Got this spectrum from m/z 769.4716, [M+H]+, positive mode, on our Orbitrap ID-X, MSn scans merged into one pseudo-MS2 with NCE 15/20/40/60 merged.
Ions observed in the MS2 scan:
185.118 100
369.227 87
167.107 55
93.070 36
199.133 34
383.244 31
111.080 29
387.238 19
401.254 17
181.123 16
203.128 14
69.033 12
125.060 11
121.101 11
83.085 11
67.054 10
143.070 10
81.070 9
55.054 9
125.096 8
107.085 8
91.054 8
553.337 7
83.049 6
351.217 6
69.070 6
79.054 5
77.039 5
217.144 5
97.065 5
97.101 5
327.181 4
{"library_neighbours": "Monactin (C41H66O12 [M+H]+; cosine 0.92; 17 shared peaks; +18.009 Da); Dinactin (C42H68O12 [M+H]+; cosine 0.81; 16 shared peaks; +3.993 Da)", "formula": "C41H68O13", "smiles": "CCC(O)CC1CCC(C(C)C(=O)OC(C)CC2CCC(C(C)C(=O)OC(C)CC3CCC(C(C)C(=O)OC(C)CC4CCC(C(C)C(=O)O)O4)O3)O2)O1"}
